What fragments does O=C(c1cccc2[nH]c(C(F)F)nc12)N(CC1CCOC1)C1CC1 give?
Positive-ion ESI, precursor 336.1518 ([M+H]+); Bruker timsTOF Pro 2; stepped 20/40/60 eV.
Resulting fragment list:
m/z          RA           assignment
======================================
117.045      0.068
140.032      0.021
147.036      0.023
155.027      0.025
167.042      0.165        C8H5F2N2+
175.031      0.046
195.039      1.000        C9H5F2N2O+
336.153      0.239        C17H20F2N3O2+
CCS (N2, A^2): 170.5
